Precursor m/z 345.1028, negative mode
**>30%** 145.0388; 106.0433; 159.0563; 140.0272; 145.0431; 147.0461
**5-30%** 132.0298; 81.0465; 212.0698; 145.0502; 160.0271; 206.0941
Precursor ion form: [M-H]-
Predicted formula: C16H18N4O3S
Key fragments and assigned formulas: 147.0461 C9H7O2-, 140.0272 C5H6N3S-
Annotated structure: n1c(C)cc(N)nc1SCC(=O)Nc1ccc2c(c1)OCCCO2
Which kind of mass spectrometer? Bruker timsTOF Pro 2
Collision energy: 60 eV
CCS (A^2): 186.1
